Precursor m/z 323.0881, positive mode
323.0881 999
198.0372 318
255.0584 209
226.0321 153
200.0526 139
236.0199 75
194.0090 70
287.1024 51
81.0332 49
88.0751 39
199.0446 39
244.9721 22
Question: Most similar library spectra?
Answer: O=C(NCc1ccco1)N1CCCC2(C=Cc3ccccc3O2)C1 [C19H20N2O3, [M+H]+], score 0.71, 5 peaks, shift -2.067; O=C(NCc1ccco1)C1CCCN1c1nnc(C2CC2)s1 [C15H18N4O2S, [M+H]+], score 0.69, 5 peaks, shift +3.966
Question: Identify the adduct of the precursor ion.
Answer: [M+H]+
Question: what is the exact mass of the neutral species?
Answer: 322.0810
Question: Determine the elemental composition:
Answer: C15H18N2O2S2
Question: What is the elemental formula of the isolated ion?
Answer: C15H19N2O2S2+
Question: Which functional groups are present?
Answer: amide; morpholine; thiophene; thiazole
Question: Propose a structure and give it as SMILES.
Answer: Cc1nc(-c2cccs2)c(CCC(=O)N2CCOCC2)s1
Question: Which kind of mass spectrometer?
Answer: Orbitrap ID-X
Question: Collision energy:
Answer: 20% (normalized)
